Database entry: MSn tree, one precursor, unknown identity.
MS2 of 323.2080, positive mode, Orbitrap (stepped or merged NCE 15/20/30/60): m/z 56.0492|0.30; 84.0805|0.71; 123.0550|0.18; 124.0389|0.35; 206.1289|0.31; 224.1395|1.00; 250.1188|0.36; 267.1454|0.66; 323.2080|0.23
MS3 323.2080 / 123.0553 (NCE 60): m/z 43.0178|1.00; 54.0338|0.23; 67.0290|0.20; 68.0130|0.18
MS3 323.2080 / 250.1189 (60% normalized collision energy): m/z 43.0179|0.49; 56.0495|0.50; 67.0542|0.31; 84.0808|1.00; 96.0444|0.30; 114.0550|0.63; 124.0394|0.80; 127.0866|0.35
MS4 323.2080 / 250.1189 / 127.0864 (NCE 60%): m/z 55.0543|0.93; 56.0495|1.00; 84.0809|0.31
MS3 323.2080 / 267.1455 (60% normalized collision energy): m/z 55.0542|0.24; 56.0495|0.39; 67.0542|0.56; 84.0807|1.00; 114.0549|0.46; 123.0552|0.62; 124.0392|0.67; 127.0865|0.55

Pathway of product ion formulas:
C16H27N4O3+, minus C10H20N2O2 gives C6H7N2O+
C16H27N4O3+, minus C4H11N gives C12H16N3O3+, minus C6H5NO2 gives C6H11N2O+
C16H27N4O3+, minus C4H8 gives C12H19N4O3+
ADDUCT	[M+H]+
FORMULA	C16H26N4O3
SMILES	Cc1cc(CC(=O)NC2CCN(C(=O)NC(C)(C)C)CC2)no1
